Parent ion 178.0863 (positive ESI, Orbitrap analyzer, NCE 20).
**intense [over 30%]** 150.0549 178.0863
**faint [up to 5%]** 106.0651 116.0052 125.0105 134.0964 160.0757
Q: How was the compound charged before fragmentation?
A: [M+H]+
Q: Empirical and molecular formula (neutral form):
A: C10H11NO2
Q: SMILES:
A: O=C(O)c1ccc2c(c1)CCCN2
